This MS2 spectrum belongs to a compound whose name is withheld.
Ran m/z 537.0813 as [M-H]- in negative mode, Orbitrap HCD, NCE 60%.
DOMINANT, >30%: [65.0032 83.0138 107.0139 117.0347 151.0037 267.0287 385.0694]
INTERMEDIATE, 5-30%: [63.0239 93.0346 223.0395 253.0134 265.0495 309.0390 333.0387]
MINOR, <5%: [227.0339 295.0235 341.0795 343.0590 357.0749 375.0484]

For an [M-H]- ion, the uncharged species has mass 537.0813 + 1.0073 = 538.0886 Da.
Accurate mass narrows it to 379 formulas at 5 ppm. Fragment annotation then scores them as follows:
C31H19FO6S -0.1 ppm, 100%
C23H20F6O6S +0.2 ppm, 100%
C25H18F4O9 -0.2 ppm, 100%
C30H18O10 -2.6 ppm, 100%
Tie-break: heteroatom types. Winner C30H18O10 (-2.6 ppm, RDBE 22); runner-up C25H18F4O9 needs more element kinds.
So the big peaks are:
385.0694 C23H13O6-, loss of C7H4O4
267.0287 C15H7O5-, loss of C15H10O5
151.0037 C7H3O4-, loss of C23H14O6; flavonoid A-ring RDA ion (1,3A-)
93.0346 C6H5O-, loss of C24H12O9
63.0239 C5H3-, loss of C25H14O10
Natural-product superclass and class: Shikimates and Phenylpropanoids / Flavonoids
This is 3,8'-Biapigenin (C30H18O10): Oc1cc(O)c2c(=O)cc(-c3ccc(O)cc3)oc2c1-c1c(-c2ccc(O)cc2)oc2cc(O)cc(O)c2c1=O
